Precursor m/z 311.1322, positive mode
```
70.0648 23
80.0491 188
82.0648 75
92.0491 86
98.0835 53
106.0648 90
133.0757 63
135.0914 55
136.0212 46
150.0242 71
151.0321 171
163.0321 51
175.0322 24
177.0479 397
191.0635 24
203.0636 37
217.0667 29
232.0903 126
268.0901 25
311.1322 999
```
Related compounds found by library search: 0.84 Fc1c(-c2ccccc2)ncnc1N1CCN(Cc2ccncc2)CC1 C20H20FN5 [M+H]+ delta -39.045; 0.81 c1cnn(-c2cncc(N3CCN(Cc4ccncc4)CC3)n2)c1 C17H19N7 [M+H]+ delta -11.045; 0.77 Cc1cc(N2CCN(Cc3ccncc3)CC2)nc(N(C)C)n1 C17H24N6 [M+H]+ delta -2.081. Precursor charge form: [M+H]+. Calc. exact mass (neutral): 310.1252. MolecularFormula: C17H18N4S. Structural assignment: c1ccc2c(N3CCN(Cc4ccncc4)CC3)nsc2c1. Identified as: 3-{4-[(pyridin-4-yl)methyl]piperazin-1-yl}-1,2-benzothiazole. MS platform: Orbitrap ID-X. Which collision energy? merged NCE 20/45/60.
